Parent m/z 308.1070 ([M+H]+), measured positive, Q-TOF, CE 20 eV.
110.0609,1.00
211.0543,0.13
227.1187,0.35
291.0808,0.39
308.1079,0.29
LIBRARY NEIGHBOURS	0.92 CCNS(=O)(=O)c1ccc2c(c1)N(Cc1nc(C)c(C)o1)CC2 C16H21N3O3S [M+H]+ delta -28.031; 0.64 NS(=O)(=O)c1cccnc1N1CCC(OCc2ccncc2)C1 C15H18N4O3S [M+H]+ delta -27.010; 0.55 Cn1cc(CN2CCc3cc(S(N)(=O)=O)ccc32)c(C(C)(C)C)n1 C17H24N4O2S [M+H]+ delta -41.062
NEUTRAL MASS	307.0991
FORMULA	C14H17N3O3S
PRECURSOR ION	C14H18N3O3S+
GROUPS	aniline nitrogen; sulfonamide; benzene ring
SMILES	c1(CN2CCc3ccc(S(N)(=O)=O)cc32)nc(C)c(C)o1
NAME	1-[(4,5-dimethyl-1,3-oxazol-2-yl)methyl]-2,3-dihydro-1H-indole-6-sulfonamide
